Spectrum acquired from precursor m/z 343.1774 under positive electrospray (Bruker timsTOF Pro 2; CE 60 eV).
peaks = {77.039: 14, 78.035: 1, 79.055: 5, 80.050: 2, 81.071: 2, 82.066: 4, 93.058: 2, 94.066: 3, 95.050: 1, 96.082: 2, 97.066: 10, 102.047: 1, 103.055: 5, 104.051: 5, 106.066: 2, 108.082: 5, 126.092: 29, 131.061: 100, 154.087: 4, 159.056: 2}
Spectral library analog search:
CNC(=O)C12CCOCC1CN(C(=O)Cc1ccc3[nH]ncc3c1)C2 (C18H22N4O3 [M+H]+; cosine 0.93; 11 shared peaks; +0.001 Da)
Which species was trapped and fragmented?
[M+H]+
What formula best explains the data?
C18H22N4O3
Which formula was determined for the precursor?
C18H23N4O3+
Annotated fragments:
154.087 C8H12NO2+; 131.061 C8H7N2+; 126.092 C7H12NO+; 108.082 C7H10N+; 104.051 C7H6N+; 97.066 C6H9O+; 79.055 C6H7+; 77.039 C6H5+
Any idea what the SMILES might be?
C(C(=O)N1CC2COCCC2(C(=O)NC)C1)c1ccc2cn[nH]c2c1
Q: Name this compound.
(3aR,7aR)-2-[2-(1H-indazol-6-yl)acetyl]-N-methyl-octahydropyrano[3,4-c]pyrrole-7a-carboxamide
